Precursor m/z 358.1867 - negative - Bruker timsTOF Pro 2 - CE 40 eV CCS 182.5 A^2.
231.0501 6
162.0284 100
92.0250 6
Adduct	[M-H]-
Neutral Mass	359.1933
Candidate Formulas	C16H24F3N5O (+1.9 ppm), C13H26ClN9O (-2.5 ppm), C18H33NO2S2 (-3.6 ppm), C16H27F2N5S (-4.3 ppm); 41 CHNOPSFCl formulas within 10 ppm
Formula	C16H24F3N5O
Fragments	231.0501 C8H6F3N4O-; 162.0284 C5H3F3N3-; 92.0250 C4H2N3-
Smiles	CC1(C)CCCN(C(=O)NCCNc2nccc(C(F)(F)F)n2)CC1
